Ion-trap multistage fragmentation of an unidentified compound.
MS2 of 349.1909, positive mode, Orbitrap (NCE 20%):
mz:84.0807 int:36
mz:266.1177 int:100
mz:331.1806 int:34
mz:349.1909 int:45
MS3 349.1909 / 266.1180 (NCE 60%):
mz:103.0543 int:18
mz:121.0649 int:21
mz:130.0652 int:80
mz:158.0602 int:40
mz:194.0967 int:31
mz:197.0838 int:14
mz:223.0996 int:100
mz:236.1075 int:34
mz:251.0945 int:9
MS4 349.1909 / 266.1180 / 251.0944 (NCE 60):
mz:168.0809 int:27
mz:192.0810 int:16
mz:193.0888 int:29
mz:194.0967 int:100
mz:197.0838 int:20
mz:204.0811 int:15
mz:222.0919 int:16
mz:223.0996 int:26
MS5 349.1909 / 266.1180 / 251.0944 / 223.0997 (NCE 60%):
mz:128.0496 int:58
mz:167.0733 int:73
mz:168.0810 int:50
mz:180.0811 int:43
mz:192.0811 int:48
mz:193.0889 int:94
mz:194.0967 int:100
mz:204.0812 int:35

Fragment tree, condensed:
C22H25N2O2+, minus C5H9N gives C17H16NO2+, minus CH3 gives C16H13NO2+, minus CO gives C15H13NO+
Question: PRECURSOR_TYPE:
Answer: [M+H]+
Question: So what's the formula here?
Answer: C22H24N2O2
Question: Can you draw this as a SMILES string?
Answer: COc1ccc(-c2cc(C(O)C3CCCCN3)c3ccccc3n2)cc1
